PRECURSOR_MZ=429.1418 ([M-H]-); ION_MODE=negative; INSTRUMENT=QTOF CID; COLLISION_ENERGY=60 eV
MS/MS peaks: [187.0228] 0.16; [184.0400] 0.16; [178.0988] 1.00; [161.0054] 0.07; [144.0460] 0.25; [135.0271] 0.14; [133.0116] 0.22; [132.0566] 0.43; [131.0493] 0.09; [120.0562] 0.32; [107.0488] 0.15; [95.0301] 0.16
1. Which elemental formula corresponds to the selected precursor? C21H22FN4O3S-
2. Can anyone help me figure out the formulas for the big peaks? 178.0988 C9H12N3O-; 132.0566 C7H6N3-; 120.0562 C6H6N3-
3. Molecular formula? C21H23FN4O3S
4. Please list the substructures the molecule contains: amide; lactam; thioether; benzene ring; pyridine; morpholine; aryl fluoride
5. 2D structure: O=C(Nc1ccc(N2CCOCC2)cn1)C1CSC(Cc2ccccc2F)C(=O)N1
6. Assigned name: 6-[(2-fluorophenyl)methyl]-N-[5-(morpholin-4-yl)pyridin-2-yl]-5-oxothiomorpholine-3-carboxamide
